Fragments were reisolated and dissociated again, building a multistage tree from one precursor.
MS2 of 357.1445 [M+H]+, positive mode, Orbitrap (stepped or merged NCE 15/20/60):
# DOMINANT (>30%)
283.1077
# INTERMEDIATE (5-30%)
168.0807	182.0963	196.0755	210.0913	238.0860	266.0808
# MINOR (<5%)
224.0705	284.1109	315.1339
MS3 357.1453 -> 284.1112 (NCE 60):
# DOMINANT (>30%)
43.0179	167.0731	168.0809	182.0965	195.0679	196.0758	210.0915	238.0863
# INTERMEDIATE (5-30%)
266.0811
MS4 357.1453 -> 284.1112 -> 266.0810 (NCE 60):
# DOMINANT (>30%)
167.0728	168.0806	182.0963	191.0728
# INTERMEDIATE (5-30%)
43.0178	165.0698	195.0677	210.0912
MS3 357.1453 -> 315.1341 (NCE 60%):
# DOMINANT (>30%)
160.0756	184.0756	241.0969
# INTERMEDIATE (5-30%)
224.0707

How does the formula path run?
C19H21N2O5+ -(C2H2O)-> C17H19N2O4+
{"formula": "C19H20N2O5", "smiles": "O=C1N(C)c2ccccc2C12C(C(C)=O)=C(C)OC(N)=C2C(=O)OCC"}
